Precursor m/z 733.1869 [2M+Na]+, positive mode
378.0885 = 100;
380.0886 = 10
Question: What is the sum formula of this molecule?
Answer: C18H17N3O3S
Question: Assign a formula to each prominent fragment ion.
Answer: 378.0885 C18H17N3NaO3S+
Question: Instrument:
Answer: Bruker timsTOF Pro 2
Question: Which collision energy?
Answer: 20/40/60 eV combined
Question: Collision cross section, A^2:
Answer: 256.7
